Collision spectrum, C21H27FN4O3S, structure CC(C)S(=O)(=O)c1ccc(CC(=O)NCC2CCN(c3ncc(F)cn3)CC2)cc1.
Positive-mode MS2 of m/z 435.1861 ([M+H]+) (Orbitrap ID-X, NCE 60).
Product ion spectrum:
96.0805 (114), 107.0488 (473), 126.0460 (467), 139.0210 (96), 140.0618 (163), 166.0777 (72), 192.0932 (387), 194.1088 (999)
